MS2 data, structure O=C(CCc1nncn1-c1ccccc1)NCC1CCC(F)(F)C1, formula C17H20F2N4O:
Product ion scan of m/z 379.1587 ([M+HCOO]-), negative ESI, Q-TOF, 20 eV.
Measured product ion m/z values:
INTENSE | 313.148, 333.153
MODERATE | 172.087, 334.161
FAINT | 314.146
